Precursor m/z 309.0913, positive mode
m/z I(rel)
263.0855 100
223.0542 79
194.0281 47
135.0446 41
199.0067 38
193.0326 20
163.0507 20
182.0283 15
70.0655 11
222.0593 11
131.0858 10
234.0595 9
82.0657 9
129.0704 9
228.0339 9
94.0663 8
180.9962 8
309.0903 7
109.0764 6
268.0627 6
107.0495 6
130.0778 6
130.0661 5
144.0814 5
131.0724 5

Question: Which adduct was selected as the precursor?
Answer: [M+H]+
Question: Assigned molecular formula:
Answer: C14H16N2O4S
Question: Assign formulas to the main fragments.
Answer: 263.0855 C13H15N2O2S+, 223.0542 C10H11N2O2S+, 194.0281 C9H8NO2S+
Question: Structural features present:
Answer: carboxylic acid; nitrile; sulfonamide; benzene ring
Question: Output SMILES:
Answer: C=CCN(CCC#N)S(=O)(=O)c1cccc(CC(=O)O)c1
Question: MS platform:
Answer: Bruker timsTOF Pro 2
Question: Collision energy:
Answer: 20 eV
Question: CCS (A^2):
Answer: 163.4
